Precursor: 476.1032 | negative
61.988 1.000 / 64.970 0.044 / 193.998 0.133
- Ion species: [M+Cl]-
- Formulas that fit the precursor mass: C20H22F3N3O3S (+0.9 ppm), C15H30Cl2FNO8 (+1.2 ppm), C20H25FNO7P (-3.3 ppm); 124 CHNOPSFCl formulas within 5 ppm
- Based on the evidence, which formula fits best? C20H22F3N3O3S
- Top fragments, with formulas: 64.970 HO2S-
- Can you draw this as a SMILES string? O=C(NCCS(=O)(=O)N1CCN(c2ccccc2)CC1)c1ccccc1C(F)(F)F
- Which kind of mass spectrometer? Orbitrap ID-X
- CE: NCE 60%
